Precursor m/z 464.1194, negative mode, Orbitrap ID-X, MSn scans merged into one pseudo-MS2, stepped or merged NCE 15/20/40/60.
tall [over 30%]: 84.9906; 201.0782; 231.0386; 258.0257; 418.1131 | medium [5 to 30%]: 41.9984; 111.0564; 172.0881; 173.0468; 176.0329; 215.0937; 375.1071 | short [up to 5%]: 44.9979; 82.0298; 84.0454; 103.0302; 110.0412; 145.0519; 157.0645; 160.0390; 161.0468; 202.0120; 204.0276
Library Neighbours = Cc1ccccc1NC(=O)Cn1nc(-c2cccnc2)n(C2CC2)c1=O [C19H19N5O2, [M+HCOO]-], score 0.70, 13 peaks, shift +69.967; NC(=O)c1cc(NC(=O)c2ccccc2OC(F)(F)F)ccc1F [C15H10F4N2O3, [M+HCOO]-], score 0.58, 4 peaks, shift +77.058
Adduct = [M+HCOO]-
Formula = C19H16F3N5O3
Fragments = 418.1131 C19H15F3N5O3-, 215.0937 C11H11N4O-, 201.0782 C10H9N4O-, 176.0329 C7H5F3NO-, 173.0468 C8H5N4O-, 161.0468 C7H5N4O-, 84.9906 CF3O-, 41.9984 CNO-
Smiles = c1(-c2nn(CC(=O)Nc3ccc(OC(F)(F)F)cc3)c(=O)n2C2CC2)cccnc1
